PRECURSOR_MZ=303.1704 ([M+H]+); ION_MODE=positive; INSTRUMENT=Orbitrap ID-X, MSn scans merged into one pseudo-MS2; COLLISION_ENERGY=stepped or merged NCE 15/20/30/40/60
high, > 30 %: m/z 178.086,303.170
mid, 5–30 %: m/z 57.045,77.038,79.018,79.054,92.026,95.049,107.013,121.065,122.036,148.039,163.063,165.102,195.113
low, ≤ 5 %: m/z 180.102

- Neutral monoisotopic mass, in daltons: 302.1630
- Calculated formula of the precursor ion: C17H23N2O3+
- Key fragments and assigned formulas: 195.113 C10H15N2O2+; 178.086 C10H12NO2+; 163.063 C9H9NO2+; 122.036 C7H6O2+; 95.049 C6H7O+; 79.054 C6H7+; 79.018 C5H3O+; 77.038 C6H5+
- Deduce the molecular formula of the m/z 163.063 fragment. C9H9NO2+
- Which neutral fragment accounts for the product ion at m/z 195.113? C7H8O
- Structurally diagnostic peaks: 77.038 = phenyl
- What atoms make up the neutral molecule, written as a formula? C17H22N2O3
- how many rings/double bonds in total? 8
- Anyone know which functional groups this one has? amide, methoxy, benzene ring
- SMILES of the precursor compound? COc1ccc(C(C)=NNC(=O)C2CC23CCC3)c(OC)c1
- Chemical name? N'-[1-(2,4-dimethoxyphenyl)ethylidene]spiro[2.3]hexane-1-carbohydrazide
